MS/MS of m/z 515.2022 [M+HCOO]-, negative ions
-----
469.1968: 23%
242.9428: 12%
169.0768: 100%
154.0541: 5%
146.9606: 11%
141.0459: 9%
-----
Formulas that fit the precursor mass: C24H25F3N6O (-0.4 ppm), C23H38ClF3S2 (-3.3 ppm), C31H28F2O2 (-3.7 ppm), C21H27ClN10O (-3.8 ppm), C26H34N2O2S2 (-4.6 ppm); 110 CHNOPSFCl formulas within 5 ppm
Best-fit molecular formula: C24H25F3N6O
Formula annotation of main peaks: 469.1968 C24H24F3N6O-, 169.0768 C11H9N2-, 141.0459 C9H5N2-
What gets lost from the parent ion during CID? CH2O2 (formic acid from the adduct) to 469.1968
Rings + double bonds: 14
Structure, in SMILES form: c1[nH]c2ncccc2c1C1=CCN(C(=O)NC2CCN(c3ccc(C(F)(F)F)cn3)CC2)CC1
Which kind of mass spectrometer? Orbitrap ID-X, MSn scans merged into one pseudo-MS2
Which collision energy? stepped or merged NCE 15/20/40/60
